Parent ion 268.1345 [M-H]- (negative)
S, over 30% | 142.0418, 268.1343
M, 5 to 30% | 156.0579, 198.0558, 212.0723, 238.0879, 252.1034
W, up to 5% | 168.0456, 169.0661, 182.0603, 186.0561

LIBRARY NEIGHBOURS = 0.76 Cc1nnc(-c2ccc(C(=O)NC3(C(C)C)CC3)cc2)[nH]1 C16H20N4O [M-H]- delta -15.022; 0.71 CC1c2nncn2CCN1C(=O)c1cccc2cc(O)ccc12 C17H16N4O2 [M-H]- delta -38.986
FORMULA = C17H19NO2
SMILES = CC1CCN(C(=O)c2cccc3cc(O)ccc23)C1C
INSTRUMENT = Bruker timsTOF Pro 2
COLLISION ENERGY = 40 eV
CCS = 168.8
